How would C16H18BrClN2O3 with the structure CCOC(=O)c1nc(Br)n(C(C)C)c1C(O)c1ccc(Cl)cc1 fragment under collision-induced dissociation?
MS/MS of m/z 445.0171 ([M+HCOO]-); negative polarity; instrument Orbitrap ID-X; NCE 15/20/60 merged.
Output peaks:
41.9979 : 5 / 44.9976 : 100 <CHO2-> / 117.0449 : 3 / 213.9799 : 7 / 214.9826 : 6 <C7H8BrN2O-> / 216.9601 : 3 / 259.0068 : 3 / 334.0339 : 2
